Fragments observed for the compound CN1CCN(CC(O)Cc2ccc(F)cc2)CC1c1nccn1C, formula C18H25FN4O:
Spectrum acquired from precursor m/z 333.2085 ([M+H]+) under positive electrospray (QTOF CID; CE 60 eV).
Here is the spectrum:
[98.0846,999] C5H10N2+
[83.0606,308] C4H7N2+
[97.0767,307] C5H9N2+
[109.0455,176] C7H6F+
[70.0655,168] C4H8N+
[124.0998,82] C7H12N2+
[135.0612,74] C9H8F+
[145.0402,50]
[115.0547,31] C9H7+
[82.0653,27] C5H8N+
[109.0772,21]
